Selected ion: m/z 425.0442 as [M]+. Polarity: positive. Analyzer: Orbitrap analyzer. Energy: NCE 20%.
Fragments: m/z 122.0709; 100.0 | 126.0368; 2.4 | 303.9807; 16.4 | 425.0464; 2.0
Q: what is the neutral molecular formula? C12H19N4O7P2S+
Classification: Organoheterocyclic compounds > Diazines > Pyrimidines and pyrimidine derivatives
Anyone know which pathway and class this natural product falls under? Alkaloids > Nicotinic acid alkaloids > Pyridine alkaloids
Present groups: phosphate, thiazole, pyrimidine
Output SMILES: c1(N)nc(C)ncc1C[n+]1csc(CCOP(=O)(O)OP(=O)(O)O)c1C
Title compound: thiamine diphosphate
What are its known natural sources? Escherichia coli, Homo sapiens
